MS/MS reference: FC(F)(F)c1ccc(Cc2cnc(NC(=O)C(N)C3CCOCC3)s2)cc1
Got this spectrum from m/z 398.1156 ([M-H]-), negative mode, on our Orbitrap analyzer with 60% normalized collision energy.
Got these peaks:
strong (>30%): 182.093 97.028
medium (5-30%): 41.998 [CNO-] 137.072 [C7H9N2O-] 96.020
weak (<5%): 154.007 [C5H4N3OS-] 57.975 41.014 [CHN2-] 224.056
